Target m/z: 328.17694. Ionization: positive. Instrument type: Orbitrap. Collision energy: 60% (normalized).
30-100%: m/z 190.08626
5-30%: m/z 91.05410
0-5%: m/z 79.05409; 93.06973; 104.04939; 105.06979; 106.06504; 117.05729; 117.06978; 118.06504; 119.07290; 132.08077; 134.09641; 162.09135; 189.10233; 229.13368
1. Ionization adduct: [M+H]+
2. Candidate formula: C17H21N5O2
3. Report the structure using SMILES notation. O=C(c1ccc(N2CCOCC2)cc1)N1CC(Cn2ccnn2)C1
